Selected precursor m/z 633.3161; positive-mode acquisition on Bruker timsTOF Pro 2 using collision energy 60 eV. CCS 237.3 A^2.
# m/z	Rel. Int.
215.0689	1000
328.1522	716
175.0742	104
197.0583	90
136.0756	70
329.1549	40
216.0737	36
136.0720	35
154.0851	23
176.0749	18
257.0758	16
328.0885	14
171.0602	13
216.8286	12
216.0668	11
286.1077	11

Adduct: [2M+Na]+
Formula: C17H23NO4
Smiles: CC(C)N(CCC(=O)O)C(=O)c1cccc2c1OC(C)(C)C2
